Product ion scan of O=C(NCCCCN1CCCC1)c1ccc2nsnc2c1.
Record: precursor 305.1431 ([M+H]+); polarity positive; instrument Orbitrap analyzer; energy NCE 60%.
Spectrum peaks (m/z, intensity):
high: [162.9957 [C7H3N2OS+]]
mid: [84.0804 [C5H10N+] 126.1273 [C8H16N+]]
low: [55.0539 [C4H7+] 72.0804 [C4H10N+] 135.0008 [C6H3N2S+] 137.0164 [C6H5N2S+] 153.0112]
